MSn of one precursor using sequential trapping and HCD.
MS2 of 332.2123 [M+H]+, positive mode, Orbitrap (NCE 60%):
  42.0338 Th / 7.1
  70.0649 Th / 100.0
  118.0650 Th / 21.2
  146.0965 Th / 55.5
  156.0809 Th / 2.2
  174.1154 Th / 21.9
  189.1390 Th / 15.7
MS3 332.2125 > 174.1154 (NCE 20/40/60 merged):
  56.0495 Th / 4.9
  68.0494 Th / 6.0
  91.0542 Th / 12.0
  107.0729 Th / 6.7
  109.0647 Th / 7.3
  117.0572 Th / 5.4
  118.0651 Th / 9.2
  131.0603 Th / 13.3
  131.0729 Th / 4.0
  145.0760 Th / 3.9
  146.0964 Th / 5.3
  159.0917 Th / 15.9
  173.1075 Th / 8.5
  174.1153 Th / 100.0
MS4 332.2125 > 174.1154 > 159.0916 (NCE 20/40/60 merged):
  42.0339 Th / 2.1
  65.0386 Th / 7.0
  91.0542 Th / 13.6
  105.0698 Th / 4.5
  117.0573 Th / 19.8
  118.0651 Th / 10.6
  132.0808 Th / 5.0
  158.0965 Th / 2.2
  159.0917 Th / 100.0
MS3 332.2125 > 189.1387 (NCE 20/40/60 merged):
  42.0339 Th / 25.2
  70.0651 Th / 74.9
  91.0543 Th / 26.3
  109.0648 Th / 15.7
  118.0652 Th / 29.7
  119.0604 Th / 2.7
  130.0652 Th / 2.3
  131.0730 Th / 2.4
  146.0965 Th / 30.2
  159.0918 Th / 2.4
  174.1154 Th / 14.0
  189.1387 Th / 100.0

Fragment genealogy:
C22H26N3+ -(C11H12N)-> C11H14N2+ -(CH3)-> C10H11N2+
C22H26N3+ -(C10H9N)-> C12H17N2+
{"formula": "C22H25N3", "name": "Centhaquine", "smiles": "n1c(CCN2CCN(c3cccc(C)c3)CC2)ccc2ccccc12"}
